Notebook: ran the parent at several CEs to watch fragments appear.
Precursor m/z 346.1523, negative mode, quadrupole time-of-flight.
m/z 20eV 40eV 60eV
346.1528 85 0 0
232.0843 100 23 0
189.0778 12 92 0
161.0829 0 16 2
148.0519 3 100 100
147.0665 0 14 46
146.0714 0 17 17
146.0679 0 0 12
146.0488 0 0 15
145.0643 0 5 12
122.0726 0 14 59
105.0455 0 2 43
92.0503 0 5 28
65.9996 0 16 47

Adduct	[M-H]-
Fragments	232.0843 C10H10N5O2-, 189.0778 C9H9N4O-, 161.0829 C8H9N4-, 105.0455 C6H5N2-, 92.0503 C6H6N-, 65.9996 C3NO-
Formula	C16H21N5O4
Smiles	CCCOC(=O)CCNC(=O)c1cc(=O)n(-c2nc(C)cc(C)n2)[nH]1
Name	propyl 3-{[1-(4,6-dimethylpyrimidin-2-yl)-5-oxo-2,5-dihydro-1H-pyrazol-3-yl]formamido}propanoate
